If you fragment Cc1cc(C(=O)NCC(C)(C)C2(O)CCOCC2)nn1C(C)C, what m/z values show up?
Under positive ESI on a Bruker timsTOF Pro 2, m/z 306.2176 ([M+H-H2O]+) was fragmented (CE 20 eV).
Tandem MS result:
strong (>30%): 151.087 [C8H11N2O+] 180.113 [C9H14N3O+] 306.219 [C17H28N3O2+]
medium (5-30%): 169.097 276.210 [C16H26N3O+]
CCS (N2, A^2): 178.8
